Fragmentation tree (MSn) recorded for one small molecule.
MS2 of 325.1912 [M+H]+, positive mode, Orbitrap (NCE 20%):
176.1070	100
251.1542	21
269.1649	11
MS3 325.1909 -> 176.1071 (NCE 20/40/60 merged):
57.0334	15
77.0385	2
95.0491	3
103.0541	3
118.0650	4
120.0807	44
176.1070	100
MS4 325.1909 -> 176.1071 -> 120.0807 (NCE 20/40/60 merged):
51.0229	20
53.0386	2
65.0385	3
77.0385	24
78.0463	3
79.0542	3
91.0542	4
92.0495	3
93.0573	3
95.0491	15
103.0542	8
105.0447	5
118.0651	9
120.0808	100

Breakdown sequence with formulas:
C20H25N2O2+ -(C9H11NO)-> C11H14NO+ -(C3H4O)-> C8H10N+
FORMULA	C20H24N2O2
SMILES	C(=O)(CC)N(CCN(C(=O)CC)c1ccccc1)c1ccccc1
NAME	N-phenyl-N-[2-(propionylanilino)ethyl]propanamide
